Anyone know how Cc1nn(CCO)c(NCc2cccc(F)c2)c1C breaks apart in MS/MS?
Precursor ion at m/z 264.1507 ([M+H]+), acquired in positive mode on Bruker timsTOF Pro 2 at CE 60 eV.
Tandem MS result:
70.052 2
80.049 3
83.029 32
89.038 4
93.045 5
95.061 6
96.056 66
97.076 4
109.045 70
110.072 100
124.087 28
136.087 3
CCS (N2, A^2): 160.0
